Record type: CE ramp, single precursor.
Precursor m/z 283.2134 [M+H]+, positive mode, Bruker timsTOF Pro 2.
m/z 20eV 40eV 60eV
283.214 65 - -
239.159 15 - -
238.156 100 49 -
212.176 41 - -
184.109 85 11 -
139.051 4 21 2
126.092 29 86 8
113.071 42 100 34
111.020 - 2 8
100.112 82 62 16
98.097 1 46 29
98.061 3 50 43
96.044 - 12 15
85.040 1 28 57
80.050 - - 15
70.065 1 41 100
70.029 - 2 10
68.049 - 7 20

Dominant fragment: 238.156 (C12H20N3O2+) at low energy, 70.065 (C4H8N+) at high energy.
1. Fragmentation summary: 238.156 C12H20N3O2+; 212.176 C11H22N3O+; 184.109 C8H14N3O2+; 139.051 C6H7N2O2+; 126.092 C7H12NO+; 113.071 C5H9N2O+; 100.112 C6H14N+; 98.097 C6H12N+
2. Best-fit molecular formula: C14H26N4O2
3. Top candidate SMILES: C=C(C)CN(CC)C(=O)NC1CCN(C(=O)NCC)C1
4. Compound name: N-ethyl-3-{[ethyl(2-methylprop-2-en-1-yl)carbamoyl]amino}pyrrolidine-1-carboxamide
